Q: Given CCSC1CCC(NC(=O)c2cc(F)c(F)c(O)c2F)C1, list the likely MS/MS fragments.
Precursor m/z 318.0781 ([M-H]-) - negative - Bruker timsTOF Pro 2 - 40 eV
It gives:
78.9995 28
99.0058 36
127.0004 279 C6HF2O-
145.9988 68 C6HF3O-
147.0064 999 C6H2F3O-
190.0116 37 C7H3F3NO2-
196.0218 78 C9H4F2NO2-
216.0277 380 C9H5F3NO2-
236.0519 49 C12H8F2NO2-
256.0595 291 C12H9F3NO2-
318.0799 134 C14H15F3NO2S-
Ion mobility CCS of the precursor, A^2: 175.9
